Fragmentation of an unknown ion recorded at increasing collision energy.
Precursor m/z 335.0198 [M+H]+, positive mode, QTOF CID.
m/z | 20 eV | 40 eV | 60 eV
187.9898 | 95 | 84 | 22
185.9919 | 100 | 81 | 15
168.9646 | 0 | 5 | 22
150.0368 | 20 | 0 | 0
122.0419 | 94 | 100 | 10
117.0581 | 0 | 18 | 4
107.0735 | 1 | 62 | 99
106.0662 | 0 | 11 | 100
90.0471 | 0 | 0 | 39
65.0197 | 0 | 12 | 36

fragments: 168.9646 C7H6Br+, 150.0368 C5H6F2NO2+, 122.0419 C4H6F2NO+, 107.0735 C7H9N+, 106.0662 C4H9FNO+, 65.0197 C2H3F2+
formula: C12H13BrF2N2O2
smiles: Cc1cc(Br)ccc1NC(=O)CNC(=O)C(C)(F)F
